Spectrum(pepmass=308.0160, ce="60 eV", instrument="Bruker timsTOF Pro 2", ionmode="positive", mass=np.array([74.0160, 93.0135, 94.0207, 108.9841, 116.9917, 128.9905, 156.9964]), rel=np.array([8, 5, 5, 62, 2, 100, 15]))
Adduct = [M+H]+
Formula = C11H11ClFNO4S
Groups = carboxylic acid; sulfonamide; benzene ring; pyrrolidine; aryl fluoride; aryl chloride
Name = 1-(3-chloro-2-fluorobenzenesulfonyl)pyrrolidine-3-carboxylic acid
Smiles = OC(=O)C1CCN(S(=O)(=O)c2cccc(Cl)c2F)C1
